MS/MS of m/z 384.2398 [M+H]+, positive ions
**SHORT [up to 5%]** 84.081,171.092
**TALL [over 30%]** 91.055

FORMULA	C21H29N5O2
PRECURSOR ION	C21H30N5O2+
DIAGNOSTIC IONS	91.055 = benzyl/tropylium; 84.081 = tetrahydropyridinium (piperidine type)
SMILES	CC(C)NC(=O)C1CCCN(C(=O)NCc2cnn(Cc3ccccc3)c2)C1
INSTRUMENT	Bruker timsTOF Pro 2
COLLISION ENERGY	60 eV
CCS	199.3
